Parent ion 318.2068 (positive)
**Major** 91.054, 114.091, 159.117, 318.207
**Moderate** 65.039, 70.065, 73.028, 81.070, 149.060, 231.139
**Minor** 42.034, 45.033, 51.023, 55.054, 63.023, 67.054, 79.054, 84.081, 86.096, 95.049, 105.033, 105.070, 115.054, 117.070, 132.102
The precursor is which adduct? [M+H]+
Neutral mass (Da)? 317.1991
Based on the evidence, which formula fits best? C19H27NO3
Compound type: Morpholines
Anyone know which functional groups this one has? ester, tertiary amine, benzene ring, morpholine
Inferred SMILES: O=C(OCCN1CCOCC1)C1(c2ccccc2)CCCCC1
Which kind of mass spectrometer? Orbitrap ID-X, MSn scans merged into one pseudo-MS2
Which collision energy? stepped or merged NCE 20/40/45/60
